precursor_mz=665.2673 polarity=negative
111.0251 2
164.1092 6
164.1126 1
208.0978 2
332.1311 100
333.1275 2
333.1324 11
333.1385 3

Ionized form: [2M-H]-
Give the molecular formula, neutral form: C18H20FNO4
In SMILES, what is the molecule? O=C(O)C12CCC(C(=O)N3CCOc4cccc(F)c4C3)(CC1)C2
MS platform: Bruker timsTOF Pro 2
Which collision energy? stepped 20/40/60 eV
CCS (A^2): 255.8
